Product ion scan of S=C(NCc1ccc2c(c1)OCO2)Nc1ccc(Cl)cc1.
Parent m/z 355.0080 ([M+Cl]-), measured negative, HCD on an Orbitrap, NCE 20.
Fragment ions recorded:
126.0110 6
192.0120 11
319.0312 100
